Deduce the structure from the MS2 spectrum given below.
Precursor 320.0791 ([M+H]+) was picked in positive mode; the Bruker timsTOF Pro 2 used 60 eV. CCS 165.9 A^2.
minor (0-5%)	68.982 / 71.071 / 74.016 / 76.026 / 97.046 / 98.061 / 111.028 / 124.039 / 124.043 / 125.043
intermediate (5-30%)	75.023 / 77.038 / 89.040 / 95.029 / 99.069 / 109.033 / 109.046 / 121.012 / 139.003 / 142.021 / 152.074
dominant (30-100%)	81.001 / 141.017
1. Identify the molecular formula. C13H18FNO3S2
2. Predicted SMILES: N(C)(CCS(=O)(=O)CC)C(=O)CSc1ccc(F)cc1
3. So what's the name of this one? N-[2-(ethanesulfonyl)ethyl]-2-[(4-fluorophenyl)sulfanyl]-N-methylacetamide
